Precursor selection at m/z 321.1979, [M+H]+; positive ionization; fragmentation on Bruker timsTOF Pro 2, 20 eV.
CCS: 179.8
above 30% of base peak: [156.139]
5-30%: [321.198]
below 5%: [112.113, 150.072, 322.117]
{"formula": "C18H25FN2O2", "rdbe": "7", "smiles": "C1CC(NC(C(=O)N2CCc3ccc(F)cc32)C(C)C)CCO1"}
